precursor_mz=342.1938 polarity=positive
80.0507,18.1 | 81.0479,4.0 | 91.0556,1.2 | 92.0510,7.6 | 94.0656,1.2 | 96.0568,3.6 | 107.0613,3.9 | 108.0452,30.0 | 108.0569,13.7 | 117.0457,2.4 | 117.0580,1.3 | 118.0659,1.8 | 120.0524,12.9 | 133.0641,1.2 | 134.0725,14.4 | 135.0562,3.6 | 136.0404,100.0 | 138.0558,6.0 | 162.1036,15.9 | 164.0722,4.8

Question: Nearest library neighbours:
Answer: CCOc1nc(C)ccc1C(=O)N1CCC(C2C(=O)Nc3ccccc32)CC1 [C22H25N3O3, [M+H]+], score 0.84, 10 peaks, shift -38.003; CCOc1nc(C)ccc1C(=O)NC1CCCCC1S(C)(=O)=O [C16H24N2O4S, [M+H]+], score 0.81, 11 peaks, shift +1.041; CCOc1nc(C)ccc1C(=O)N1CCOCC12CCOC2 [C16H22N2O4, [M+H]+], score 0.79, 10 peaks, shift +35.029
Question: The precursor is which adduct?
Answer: [M+H]+
Question: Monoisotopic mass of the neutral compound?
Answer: 341.1852
Question: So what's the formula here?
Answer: C18H23N5O2
Question: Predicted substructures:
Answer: amide, pyridine, piperidine
Question: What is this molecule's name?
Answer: 2-ethoxy-6-methyl-N-[1-(pyridazin-3-yl)piperidin-3-yl]pyridine-3-carboxamide
Question: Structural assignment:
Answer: C1CC(NC(=O)c2ccc(C)nc2OCC)CN(c2cccnn2)C1
Question: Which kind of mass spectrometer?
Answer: Bruker timsTOF Pro 2
Question: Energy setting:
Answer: 60 eV
Question: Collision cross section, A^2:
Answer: 181.4
